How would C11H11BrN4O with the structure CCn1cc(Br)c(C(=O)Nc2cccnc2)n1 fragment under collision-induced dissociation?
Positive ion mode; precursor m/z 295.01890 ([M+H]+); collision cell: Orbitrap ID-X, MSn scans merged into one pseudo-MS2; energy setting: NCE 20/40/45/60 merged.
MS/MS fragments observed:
No., m/z, height, assignment
1, 146.95522, 100, C3H4BrN2+
2, 121.03964, 78, C6H5N2O+
3, 174.98664, 77, C5H8BrN2+
4, 295.01903, 76, C11H12BrN4O+
5, 68.03685, 40, 
6, 96.04441, 15, 
7, 200.96590, 12, C6H6BrN2O+
8, 172.93470, 11, C4H2BrN2O+
9, 41.02605, 7, 
10, 78.03382, 6, C5H4N+
11, 66.00999, 5, 
12, 93.04474, 5, C5H5N2+
13, 119.94432, 5, 
14, 79.04160, 4, C5H5N+
15, 67.02904, 4, 
16, 66.03380, 4, 
17, 81.04469, 4, 
18, 94.02877, 4, 
